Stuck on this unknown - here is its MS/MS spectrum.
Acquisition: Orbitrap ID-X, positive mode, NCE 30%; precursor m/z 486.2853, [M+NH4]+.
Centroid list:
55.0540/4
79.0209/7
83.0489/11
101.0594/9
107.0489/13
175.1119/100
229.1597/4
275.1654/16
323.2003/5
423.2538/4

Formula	C28H36O6
Smiles	CCC(C)(Oc1ccc(C2(c3ccc(OC(C)(CC)C(=O)O)cc3)CCCCC2)cc1)C(=O)O
Name	clinofibrate
